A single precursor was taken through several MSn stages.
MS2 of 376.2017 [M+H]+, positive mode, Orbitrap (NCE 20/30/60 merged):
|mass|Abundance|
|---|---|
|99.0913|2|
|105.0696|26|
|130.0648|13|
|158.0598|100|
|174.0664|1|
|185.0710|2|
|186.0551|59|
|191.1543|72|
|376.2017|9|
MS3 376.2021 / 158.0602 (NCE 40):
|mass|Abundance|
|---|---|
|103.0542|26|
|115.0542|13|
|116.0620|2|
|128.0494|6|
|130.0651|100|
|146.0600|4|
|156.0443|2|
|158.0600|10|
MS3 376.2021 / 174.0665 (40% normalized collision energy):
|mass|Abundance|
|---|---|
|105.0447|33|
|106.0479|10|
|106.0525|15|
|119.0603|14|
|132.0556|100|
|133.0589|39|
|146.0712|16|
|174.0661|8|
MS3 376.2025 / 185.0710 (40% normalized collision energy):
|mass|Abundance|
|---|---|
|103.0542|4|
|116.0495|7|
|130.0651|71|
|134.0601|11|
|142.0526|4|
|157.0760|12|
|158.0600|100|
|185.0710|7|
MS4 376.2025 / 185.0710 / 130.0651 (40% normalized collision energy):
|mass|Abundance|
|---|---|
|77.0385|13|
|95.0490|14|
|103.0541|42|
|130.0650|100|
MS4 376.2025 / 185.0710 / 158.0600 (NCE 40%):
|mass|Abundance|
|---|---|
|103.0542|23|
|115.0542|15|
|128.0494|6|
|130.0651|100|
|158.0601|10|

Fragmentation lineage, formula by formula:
C23H26N3O2+, minus C13H18N2O gives C10H8NO+
C23H26N3O2+, minus C12H17NO gives C11H9N2O+, minus C2HNO gives C9H8N+
C23H26N3O2+, minus C12H17NO gives C11H9N2O+, minus CHN gives C10H8NO+
{"formula": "C23H25N3O2", "smiles": "O=C(Cc1cc2ccccc2[nH]c1=O)N1CCN(CCc2ccccc2)CC1"}
